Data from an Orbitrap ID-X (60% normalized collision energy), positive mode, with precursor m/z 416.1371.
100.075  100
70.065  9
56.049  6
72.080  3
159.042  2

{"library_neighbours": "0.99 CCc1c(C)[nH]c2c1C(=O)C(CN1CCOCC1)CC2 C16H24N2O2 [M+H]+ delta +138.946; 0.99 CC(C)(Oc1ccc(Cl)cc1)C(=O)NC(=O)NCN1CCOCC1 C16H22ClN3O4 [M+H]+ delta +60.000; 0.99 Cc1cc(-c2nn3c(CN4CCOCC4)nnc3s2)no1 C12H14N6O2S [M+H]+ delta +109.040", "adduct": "[M+H]+", "neutral_mass": "415.1299", "candidate_formulas": "C21H22ClN3O4 (-0.1 ppm), C14H22ClN9O2S (-1.8 ppm), C21H25Cl2F2NO (+4.1 ppm), C19H27ClNO5P (-4.1 ppm); 83 CHNOPSFCl formulas within 5 ppm", "formula": "C21H22ClN3O4", "precursor_ion": "C21H23ClN3O4+", "fragments": "100.075 C5H10NO+, 70.065 C4H8N+, 56.049 C3H6N+", "groups": "amide, tertiary amine, benzene ring, morpholine, aryl chloride", "smiles": "CC(Oc1ccccc1Cl)C(=O)Nc1ccc2onc(CN3CCOCC3)c2c1"}
